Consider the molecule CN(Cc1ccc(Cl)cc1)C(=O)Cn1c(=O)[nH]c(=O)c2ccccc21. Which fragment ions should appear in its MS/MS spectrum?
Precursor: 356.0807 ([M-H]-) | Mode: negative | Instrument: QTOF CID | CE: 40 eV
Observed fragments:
SMALL PEAKS, below 5%: 117.044 [C7H5N2-] 157.042
MID-SIZE PEAKS, 5-30%: 102.034 [C7H4N-] 145.041 [C8H5N2O-] 158.026 [C9H4NO2-] 356.078 [C18H15ClN3O3-]
BIG PEAKS, above 30% of base peak: 173.036 [C9H5N2O2-] 201.030 [C10H5N2O3-]
